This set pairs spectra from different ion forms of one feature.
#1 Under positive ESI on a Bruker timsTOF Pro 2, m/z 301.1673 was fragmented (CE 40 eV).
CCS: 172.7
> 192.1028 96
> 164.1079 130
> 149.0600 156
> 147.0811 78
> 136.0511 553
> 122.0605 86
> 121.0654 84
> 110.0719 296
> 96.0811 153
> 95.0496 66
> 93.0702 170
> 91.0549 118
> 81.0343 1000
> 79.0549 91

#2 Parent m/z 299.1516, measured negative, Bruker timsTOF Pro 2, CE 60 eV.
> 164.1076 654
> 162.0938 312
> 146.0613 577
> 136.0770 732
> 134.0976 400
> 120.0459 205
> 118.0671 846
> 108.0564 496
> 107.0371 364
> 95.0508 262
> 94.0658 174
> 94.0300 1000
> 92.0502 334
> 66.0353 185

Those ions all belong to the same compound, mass 300.1600 from 301.1673 as [M+H]+; 300.1589 from 299.1516 as [M-H]-.
1. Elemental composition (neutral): C16H20N4O2
2. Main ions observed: from the [M+H]+ precursor, 149.0600 C9H9O2+; 136.0511 C6H6N3O+; 110.0719 C5H8N3+; 93.0702 C7H9+; 81.0343 C5H5O+
3. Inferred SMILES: Cc1nnccc1NC(=O)N1CCC(C)CC1c1ccco1
4. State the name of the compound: 2-(furan-2-yl)-4-methyl-N-(3-methylpyridazin-4-yl)piperidine-1-carboxamide
